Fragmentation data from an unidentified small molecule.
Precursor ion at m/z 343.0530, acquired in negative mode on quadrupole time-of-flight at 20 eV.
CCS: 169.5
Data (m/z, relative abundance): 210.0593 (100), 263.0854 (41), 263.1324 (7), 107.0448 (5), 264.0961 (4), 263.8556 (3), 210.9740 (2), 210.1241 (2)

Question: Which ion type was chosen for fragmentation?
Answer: [M+Cl]-
Question: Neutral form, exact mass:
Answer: 308.0831
Question: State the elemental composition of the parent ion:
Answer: C14H16ClN2O4S-
Question: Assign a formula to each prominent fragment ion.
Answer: 264.0961 C13H16N2O2S-; 263.0854 C13H15N2O2S-; 210.0593 C10H12NO2S-
Question: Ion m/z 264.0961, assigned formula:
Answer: C13H16N2O2S-
Question: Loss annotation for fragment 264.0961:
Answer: CClO2
Question: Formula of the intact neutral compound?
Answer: C14H16N2O4S
Question: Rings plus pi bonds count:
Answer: 8
Question: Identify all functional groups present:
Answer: carboxylic acid, nitrile, sulfonamide, benzene ring
Question: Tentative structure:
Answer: C=CCN(CCC#N)S(=O)(=O)c1cccc(CC(=O)O)c1
